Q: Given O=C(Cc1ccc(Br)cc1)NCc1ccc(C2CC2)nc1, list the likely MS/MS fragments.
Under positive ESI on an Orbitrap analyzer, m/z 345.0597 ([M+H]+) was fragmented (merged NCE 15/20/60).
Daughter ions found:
345.0593 (100) C17H18BrN2O+ | 168.9648 (13) C7H6Br+ | 149.1072 (6) C9H13N2+ | 147.0915 (5) C9H11N2+ | 133.0883 (15) C9H11N+ | 132.0805 (34) C9H10N+ | 131.0727 (8) C9H9N+ | 117.0570 (8) C8H7N+ | 106.0648 (2) C7H8N+ | 105.0696 (3)
